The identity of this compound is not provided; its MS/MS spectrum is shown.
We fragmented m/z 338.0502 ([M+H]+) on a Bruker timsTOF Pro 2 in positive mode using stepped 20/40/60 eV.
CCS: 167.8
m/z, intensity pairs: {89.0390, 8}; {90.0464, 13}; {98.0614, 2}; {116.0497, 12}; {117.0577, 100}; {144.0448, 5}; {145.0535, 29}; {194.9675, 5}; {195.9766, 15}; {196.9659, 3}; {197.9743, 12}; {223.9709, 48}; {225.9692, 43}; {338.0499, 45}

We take [M+H]+, so the intact neutral weighs 338.0502 - 1.0073 = 337.0429 Da.
The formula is C14H16BrN3O2 (+1.0 ppm, RDBE 8).
Working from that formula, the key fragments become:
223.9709 C9H7BrNO+, loss of C5H10N2O
195.9766 C8H7BrN+, loss of C6H10N2O2
145.0535 C9H7NO+, loss of C5H10BrN2O
117.0577 C8H7N+, loss of C6H10BrN2O2
116.0497 C8H6N+, loss of C6H11BrN2O2
Candidate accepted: N1(C(=O)c2cc(Br)cnc2C2CC2)CCC(C(N)=O)C1, C14H16BrN3O2.
